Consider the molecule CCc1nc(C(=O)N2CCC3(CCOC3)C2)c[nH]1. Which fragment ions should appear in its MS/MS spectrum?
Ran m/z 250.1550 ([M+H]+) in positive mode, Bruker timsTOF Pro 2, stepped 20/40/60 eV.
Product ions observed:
[95.0610,15] [C5H7N2+], [123.0559,100] [C6H7N2O+], [128.1077,28] [C7H14NO+], [250.1556,94] [C13H20N3O2+]
Collision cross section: 161.6
